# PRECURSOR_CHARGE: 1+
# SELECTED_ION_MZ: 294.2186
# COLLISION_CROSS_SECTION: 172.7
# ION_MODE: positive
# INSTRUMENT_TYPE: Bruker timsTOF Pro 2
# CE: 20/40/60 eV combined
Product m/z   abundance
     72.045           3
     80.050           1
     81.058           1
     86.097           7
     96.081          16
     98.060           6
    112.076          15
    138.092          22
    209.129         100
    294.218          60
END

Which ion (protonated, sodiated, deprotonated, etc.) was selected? [M+H]+. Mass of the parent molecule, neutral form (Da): 293.2103. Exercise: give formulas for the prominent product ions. 209.129 C11H17N2O2+; 138.092 C8H12NO+; 112.076 C6H10NO+; 96.081 C6H10N+; 86.097 C5H12N+. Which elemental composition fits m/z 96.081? C6H10N+. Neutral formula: C16H27N3O2. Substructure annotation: amide, tertiary amine. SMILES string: N(CCN(CC)C1CC1)C(=O)C(C)(C)c1c(C)noc1C.
